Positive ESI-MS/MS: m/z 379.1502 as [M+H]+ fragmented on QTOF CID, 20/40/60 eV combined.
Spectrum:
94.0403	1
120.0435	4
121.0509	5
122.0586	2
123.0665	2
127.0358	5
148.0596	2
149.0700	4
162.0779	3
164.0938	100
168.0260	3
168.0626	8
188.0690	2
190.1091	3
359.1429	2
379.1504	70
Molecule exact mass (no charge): 378.1416. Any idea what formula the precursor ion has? C17H18F3N6O+. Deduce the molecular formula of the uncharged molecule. C17H17F3N6O. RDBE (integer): 11. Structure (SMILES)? c1ccc(C(F)(F)F)c(NC(=O)C(C)n2cnc3c(N(C)C)ncnc32)c1.
